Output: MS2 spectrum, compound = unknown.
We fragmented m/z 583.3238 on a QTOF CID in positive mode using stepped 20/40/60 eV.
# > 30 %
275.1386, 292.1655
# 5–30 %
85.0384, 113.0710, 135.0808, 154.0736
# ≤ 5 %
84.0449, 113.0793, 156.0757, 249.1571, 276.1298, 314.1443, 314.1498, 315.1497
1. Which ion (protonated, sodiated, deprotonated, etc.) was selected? [2M+H]+
2. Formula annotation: C15H21N3O3
3. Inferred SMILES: CCc1ccc(OCC(=O)NC2CCN(C(N)=O)C2)cc1
4. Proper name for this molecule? 3-[2-(4-ethylphenoxy)acetamido]pyrrolidine-1-carboxamide
